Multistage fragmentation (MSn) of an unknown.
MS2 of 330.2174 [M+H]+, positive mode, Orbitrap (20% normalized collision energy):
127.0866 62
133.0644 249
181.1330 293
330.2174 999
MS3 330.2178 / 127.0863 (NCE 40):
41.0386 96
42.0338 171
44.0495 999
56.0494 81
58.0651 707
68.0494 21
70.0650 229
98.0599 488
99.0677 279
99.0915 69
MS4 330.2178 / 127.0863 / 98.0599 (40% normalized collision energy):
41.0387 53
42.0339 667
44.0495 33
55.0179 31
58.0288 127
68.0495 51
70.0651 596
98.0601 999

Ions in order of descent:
C19H28N3O2+, minus C13H17NO gives C6H11N2O+, minus CH3N gives C5H8NO+
- Deduce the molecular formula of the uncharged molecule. C19H27N3O2
- Elucidated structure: CCc1ccccc1C(=O)NC1CCN(C2CCN(C)C2=O)CC1
